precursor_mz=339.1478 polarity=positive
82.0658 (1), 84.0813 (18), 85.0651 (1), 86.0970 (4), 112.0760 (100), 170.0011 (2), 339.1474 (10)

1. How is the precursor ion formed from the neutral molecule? [M+H]+
2. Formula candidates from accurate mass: C16H15FN8 (+0.5 ppm), C15H22N4O3S (-2.2 ppm), C17H23ClN2O3 (+2.4 ppm), C15H19F5N2O (-3.6 ppm), C12H24Cl2N6O (+4.9 ppm); 54 CHNOPSFCl formulas within 10 ppm
3. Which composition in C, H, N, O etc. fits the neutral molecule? C17H23ClN2O3
4. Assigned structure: C1(N(C)C(=O)Nc2cc(Cl)ccc2OCC2CCOC2)CCC1
5. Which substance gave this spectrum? 1-{5-chloro-2-[(oxolan-3-yl)methoxy]phenyl}-3-cyclobutyl-3-methylurea
6. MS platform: Bruker timsTOF Pro 2
7. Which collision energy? stepped 20/40/60 eV
8. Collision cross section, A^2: 177.6
